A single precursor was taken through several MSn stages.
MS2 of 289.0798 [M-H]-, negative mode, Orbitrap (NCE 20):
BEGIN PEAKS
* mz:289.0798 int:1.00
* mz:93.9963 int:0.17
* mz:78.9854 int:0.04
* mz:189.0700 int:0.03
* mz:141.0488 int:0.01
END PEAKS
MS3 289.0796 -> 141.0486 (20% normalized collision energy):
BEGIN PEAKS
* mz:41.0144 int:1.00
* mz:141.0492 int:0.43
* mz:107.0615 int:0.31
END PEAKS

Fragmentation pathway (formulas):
C10H17N4O2S2- -(C4H8N2O2S)-> C6H9N2S-
formula: C10H18N4O2S2
smiles: Cc1nsc(N2CCCCC2CNS(C)(=O)=O)n1
